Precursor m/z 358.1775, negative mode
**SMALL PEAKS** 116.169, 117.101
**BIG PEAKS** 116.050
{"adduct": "[M+HCOO]-", "formula": "C18H23N3O2", "smiles": "N#Cc1ccc(CC(=O)NC2CCCC2N2CCC(O)C2)cc1", "instrument": "Bruker timsTOF Pro 2", "collision_energy": "60 eV", "ccs": "195.8"}
